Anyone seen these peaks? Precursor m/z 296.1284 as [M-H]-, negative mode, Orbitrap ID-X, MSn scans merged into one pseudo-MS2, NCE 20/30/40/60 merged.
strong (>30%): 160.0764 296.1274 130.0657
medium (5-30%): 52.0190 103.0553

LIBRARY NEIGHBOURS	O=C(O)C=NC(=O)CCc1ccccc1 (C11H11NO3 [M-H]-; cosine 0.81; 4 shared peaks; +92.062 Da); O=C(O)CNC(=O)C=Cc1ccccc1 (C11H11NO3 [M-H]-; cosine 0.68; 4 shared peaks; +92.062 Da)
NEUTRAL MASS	297.1365
CANDIDATE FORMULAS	C8H17F2N7O3 (-1.4 ppm), C18H19NO3 (-2.7 ppm), C9H21FN5O3P (-3.1 ppm); 13 CHNOPSFCl formulas within 5 ppm
FORMULA	C18H19NO3
FRAGMENTS	160.0764 C10H10NO-; 130.0657 C9H8N-; 103.0553 C8H7-; 52.0190 C3H2N-
SMILES	OC(CNC(=O)C=Cc1ccccc1)c1ccc(OC)cc1
NAME	(-)-aegeline
MAIN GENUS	Aegle
